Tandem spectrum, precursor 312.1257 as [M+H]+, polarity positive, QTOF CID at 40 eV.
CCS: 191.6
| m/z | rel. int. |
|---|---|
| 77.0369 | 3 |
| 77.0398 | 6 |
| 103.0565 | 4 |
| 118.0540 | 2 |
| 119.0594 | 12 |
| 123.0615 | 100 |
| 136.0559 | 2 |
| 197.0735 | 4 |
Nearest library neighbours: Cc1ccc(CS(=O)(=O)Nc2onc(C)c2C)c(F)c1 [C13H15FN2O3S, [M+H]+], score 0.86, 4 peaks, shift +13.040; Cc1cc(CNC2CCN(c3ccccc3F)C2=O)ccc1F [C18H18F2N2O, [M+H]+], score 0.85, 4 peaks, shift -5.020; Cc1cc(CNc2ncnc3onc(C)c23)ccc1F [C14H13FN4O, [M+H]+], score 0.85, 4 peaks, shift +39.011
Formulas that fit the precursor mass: C16H14FN5O (+0.6 ppm), C11H20F2N3O3P (-8.4 ppm), C12H20ClF2N3O2 (-9.0 ppm), C16H19F2NOS (+9.3 ppm); 35 CHNOPSFCl formulas within 10 ppm
Formula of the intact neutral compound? C16H14FN5O
Product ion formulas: 123.0615 C8H8F+
Predicted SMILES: Cc1cc(CNC(=O)c2ccc(-n3cnnn3)cc2)ccc1F
